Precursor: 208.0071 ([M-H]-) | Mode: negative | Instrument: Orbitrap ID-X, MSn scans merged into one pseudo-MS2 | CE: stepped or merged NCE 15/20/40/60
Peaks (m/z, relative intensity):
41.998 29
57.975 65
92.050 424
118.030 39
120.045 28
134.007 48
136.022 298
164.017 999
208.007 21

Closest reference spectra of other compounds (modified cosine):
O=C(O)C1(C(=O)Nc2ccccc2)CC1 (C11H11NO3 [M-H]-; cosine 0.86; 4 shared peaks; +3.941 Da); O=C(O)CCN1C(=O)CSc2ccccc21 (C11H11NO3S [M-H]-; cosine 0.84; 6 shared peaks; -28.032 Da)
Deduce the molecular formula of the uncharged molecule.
C9H7NO3S
Best-matching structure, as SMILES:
O=C(O)Cn1sc(=O)c2ccccc21
